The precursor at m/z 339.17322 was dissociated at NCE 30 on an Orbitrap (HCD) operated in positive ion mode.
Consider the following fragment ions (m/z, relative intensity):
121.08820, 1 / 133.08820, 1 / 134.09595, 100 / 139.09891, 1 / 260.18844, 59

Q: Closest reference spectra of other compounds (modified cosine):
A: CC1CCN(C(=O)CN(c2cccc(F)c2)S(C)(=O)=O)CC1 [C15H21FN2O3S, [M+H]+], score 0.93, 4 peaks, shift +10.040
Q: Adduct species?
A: [M+H]+
Q: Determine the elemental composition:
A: C17H26N2O3S
Q: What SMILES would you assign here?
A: Cc1cccc(N(CC(=O)N2CCCCCC2)S(C)(=O)=O)c1C
